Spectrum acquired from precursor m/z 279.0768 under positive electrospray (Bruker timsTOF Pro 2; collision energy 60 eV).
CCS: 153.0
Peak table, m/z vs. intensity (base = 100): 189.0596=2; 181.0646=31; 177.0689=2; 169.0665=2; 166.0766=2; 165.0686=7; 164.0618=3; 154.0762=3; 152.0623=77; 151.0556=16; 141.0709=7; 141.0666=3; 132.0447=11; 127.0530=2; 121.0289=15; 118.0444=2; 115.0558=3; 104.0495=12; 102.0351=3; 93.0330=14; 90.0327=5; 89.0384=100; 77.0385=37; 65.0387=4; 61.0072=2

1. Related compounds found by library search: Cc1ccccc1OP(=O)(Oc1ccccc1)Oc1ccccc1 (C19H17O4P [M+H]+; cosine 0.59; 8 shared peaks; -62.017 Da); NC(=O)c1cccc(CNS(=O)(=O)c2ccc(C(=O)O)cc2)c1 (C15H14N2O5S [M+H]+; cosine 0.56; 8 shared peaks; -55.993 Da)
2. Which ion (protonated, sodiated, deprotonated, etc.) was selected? [M+H-CH3OH]+
3. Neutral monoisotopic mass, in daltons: 310.0954
4. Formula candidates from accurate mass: C17H14N2O4 (+1.2 ppm), C14H21ClF2OS (-4.0 ppm), C12H23ClN2OS2 (+5.5 ppm), C7H15ClF4N6O (+8.2 ppm); 59 CHNOPSFCl formulas within 10 ppm
5. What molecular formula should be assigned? C17H14N2O4
6. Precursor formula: C16H11N2O3+
7. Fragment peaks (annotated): 181.0646 C13H9O+; 152.0623 C12H8+; 151.0556 C12H7+; 121.0289 C7H5O2+; 93.0330 C6H5O+; 89.0384 C7H5+; 77.0385 C6H5+; 65.0387 C5H5+
8. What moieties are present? ester, methoxy, benzene ring
9. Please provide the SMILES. c1ccc(OCc2ccccc2C(=O)OC)c(-c2nnco2)c1
